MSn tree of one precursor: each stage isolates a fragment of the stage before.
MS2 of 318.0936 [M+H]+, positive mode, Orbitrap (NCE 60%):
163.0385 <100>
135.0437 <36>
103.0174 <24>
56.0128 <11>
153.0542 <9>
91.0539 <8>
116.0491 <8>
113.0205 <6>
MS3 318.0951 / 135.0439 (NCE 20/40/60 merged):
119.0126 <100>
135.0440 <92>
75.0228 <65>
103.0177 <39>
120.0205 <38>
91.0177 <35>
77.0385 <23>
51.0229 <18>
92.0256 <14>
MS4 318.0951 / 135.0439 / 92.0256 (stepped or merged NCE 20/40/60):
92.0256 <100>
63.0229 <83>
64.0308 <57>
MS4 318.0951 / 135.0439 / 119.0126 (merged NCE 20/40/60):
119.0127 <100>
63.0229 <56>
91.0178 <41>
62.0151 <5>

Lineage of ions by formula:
C14H15F3NO4+, minus C6H8F3NO2 gives C8H7O2+, minus C2H3O gives C6H4O+
C14H15F3NO4+, minus C6H8F3NO2 gives C8H7O2+, minus CH4 gives C7H3O2+
formula	C14H14F3NO4
smiles	COC(=O)c1ccc(C(=O)N2CC(OCC(F)(F)F)C2)cc1
